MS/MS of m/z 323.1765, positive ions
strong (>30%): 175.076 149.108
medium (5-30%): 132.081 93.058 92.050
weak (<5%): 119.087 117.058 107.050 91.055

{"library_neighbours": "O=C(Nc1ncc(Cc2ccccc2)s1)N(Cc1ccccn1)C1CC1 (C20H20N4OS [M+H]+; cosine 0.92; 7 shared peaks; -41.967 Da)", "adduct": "[M+H]+", "formula": "C20H22N2O2", "fragments": "175.076 C11H11O2+; 149.108 C9H13N2+; 132.081 C9H10N+; 93.058 C6H7N+; 92.050 C6H6N+", "groups": "amide; phenol; benzene ring; pyridine", "smiles": "O=C(c1ccc2c(c1O)CCCC2)N(Cc1ccccn1)C1CC1", "instrument": "Bruker timsTOF Pro 2", "collision_energy": "40 eV", "ccs": "178.4"}
